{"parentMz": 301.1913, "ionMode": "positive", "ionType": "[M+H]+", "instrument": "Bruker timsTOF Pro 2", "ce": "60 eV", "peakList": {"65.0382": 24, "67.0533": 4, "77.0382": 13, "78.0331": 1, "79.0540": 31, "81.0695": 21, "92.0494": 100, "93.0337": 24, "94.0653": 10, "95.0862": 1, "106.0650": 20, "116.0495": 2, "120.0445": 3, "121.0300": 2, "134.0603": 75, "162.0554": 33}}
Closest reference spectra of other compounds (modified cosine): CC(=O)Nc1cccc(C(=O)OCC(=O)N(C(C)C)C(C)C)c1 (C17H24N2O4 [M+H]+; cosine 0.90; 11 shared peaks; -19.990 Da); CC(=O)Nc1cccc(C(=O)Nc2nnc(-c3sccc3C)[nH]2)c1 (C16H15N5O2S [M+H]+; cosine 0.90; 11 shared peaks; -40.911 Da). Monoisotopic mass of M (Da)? 300.1838. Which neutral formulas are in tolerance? C18H24N2O2 (+0.8 ppm), C15H28ClF3 (+2.9 ppm), C16H29O3P (-4.7 ppm); 17 CHNOPSFCl formulas within 10 ppm. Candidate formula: C18H24N2O2. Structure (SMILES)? CC(=O)Nc1cccc(C(=O)N2CCCC3CCCCC32)c1.
